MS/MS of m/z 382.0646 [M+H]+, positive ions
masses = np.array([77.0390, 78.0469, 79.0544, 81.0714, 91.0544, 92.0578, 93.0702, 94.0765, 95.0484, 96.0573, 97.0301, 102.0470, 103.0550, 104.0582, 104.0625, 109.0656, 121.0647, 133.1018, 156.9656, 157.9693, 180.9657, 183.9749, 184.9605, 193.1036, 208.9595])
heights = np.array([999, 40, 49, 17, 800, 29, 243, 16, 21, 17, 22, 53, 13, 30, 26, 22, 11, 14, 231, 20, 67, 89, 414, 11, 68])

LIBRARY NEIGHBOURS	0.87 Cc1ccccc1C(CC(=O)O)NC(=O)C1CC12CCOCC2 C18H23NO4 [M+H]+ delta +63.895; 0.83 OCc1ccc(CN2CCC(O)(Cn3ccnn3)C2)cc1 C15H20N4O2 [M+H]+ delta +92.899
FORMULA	C17H20BrNO4
PRECURSOR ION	C17H21BrNO4+
FRAGMENTS	93.0702 C7H9+; 91.0544 C7H7+; 77.0390 C6H5+
DIAGNOSTIC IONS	91.0544 = benzyl/tropylium; 77.0390 = phenyl
NAME	3-(4-bromophenyl)-3-({6-oxaspiro[2.5]octan-1-yl}formamido)propanoic acid
SMILES	O=C(O)CC(NC(=O)C1CC12CCOCC2)c1ccc(Br)cc1
INSTRUMENT	Bruker timsTOF Pro 2
COLLISION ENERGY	60 eV
CCS	180.0
